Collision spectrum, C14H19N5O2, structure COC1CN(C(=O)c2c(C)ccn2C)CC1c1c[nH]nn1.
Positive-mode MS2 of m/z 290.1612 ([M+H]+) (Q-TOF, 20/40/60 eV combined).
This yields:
High [> 30 %] | 122.0607
Mid [5–30 %] | 94.0658 / 195.0884
Low [≤ 5 %] | 93.0577 / 77.0392
